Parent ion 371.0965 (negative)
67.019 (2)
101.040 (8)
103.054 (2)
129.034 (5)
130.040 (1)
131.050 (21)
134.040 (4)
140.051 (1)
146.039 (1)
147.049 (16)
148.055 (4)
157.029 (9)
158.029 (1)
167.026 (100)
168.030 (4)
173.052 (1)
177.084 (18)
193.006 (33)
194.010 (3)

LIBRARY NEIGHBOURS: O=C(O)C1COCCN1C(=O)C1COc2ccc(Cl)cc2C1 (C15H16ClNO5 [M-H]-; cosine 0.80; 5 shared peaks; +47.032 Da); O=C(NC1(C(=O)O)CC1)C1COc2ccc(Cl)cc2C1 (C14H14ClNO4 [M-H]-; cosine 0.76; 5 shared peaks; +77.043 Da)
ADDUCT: [M-H]-
FORMULA: C20H18ClFN2O2
FRAGMENTS: 193.006 C10H6ClO2-, 177.084 C10H10FN2-, 157.029 C10H5O2-, 147.049 C9H6FN-, 131.050 C9H7O-
SMILES: O=C(Cc1cc(Cl)cc2c1OCC2)NCCc1c[nH]c2cc(F)ccc12
INSTRUMENT: Bruker timsTOF Pro 2
COLLISION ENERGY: 60 eV
CCS: 178.7
